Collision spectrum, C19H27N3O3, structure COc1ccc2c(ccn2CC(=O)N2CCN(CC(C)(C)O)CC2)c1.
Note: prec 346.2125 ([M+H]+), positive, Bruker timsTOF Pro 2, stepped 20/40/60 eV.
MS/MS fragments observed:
117.0581 636 C8H7N+
130.0658 21 C9H8N+
139.0873 21 C7H11N2O+
145.0531 240 C9H7NO+
147.0682 49 C9H9NO+
160.0767 999 C10H10NO+
162.0921 509 C10H12NO+
186.0923 35
257.1291 32 C15H17N2O2+
328.2027 436 C19H26N3O2+
346.2134 645 C19H28N3O3+
Ion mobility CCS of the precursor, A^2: 179.3
